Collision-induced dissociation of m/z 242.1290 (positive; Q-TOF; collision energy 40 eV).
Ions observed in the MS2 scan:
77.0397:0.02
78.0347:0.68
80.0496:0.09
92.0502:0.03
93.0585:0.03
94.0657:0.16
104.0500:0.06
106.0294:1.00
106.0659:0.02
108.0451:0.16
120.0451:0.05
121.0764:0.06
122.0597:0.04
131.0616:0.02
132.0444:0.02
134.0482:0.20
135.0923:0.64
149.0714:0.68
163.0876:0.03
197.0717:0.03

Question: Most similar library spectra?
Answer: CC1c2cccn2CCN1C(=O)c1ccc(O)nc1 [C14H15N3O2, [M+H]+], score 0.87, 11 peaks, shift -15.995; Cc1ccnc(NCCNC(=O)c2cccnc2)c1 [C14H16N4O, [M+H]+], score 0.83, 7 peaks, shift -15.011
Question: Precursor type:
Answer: [M+H]+
Question: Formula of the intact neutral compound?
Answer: C14H15N3O
Question: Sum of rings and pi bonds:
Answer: 9
Question: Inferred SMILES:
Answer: CC1c2cccn2CCN1C(=O)c1cccnc1
